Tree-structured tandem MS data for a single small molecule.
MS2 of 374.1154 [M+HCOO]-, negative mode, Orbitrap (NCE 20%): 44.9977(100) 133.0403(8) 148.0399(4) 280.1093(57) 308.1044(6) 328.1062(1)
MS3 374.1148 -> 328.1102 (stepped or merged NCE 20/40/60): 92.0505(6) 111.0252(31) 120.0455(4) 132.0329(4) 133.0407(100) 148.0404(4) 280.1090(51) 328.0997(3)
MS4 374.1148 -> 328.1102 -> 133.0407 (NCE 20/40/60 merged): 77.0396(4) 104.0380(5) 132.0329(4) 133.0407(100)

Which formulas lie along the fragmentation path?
C18H17FN3O5- -(CH2O2)-> C17H15FN3O3- -(C10H10FNO2)-> C7H5N2O-
Q: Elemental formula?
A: C17H16FN3O3
Q: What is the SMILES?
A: O=C(COc1ccccc1F)NCCn1cc(-c2ccoc2)cn1
